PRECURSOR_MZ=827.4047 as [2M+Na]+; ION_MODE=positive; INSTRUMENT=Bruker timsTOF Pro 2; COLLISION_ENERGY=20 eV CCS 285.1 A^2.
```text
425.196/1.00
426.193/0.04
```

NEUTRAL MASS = 402.2067
FORMULA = C21H27FN4O3
